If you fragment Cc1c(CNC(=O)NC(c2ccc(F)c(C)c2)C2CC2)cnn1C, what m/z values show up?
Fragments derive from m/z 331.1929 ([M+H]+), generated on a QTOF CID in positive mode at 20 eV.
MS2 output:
[97.077 64] [C5H9N2+]
[109.077 27]
[152.083 11] [C7H10N3O+]
[163.093 62] [C11H12F+]
[331.194 100] [C18H24FN4O+]
CCS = 183.0
